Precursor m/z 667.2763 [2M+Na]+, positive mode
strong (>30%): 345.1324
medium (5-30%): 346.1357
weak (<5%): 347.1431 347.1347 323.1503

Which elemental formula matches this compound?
C18H18N4O2
Identify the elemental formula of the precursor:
C36H36N8NaO4+
Which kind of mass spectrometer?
Bruker timsTOF Pro 2
Which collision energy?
60 eV
Collision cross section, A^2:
251.0
